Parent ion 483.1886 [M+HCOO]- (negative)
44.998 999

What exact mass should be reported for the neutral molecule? 438.1904. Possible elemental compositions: C19H22F4N8 (+0.1 ppm), C15H30N6O7S (+1.7 ppm), C24H27FN4OS (+3.3 ppm); 84 CHNOPSFCl formulas within 5 ppm. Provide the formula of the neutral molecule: C19H22F4N8. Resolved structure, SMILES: CCc1ncnc(N(C)CC2CCN(c3ccc4nnc(C(F)(F)F)n4n3)CC2)c1F. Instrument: Orbitrap ID-X. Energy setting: NCE 20%.
